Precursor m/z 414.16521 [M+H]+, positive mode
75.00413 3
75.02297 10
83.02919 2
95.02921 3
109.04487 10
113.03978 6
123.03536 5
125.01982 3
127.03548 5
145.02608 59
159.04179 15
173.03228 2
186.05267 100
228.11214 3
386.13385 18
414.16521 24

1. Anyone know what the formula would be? C20H18F3N7
2. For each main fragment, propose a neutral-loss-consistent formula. 386.13385 C18H15F3N7+; 145.02608 C7H4F3+; 75.02297 C6H3+
3. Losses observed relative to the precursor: C2H4 (ethylene) to 386.13385
4. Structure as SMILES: Cn1ncc(-c2nn(C)c3ncnc(N4CCC4)c23)c1-c1ccc(C(F)(F)F)cc1
5. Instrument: Orbitrap ID-X, MSn scans merged into one pseudo-MS2
6. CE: stepped or merged NCE 20/40/45/60
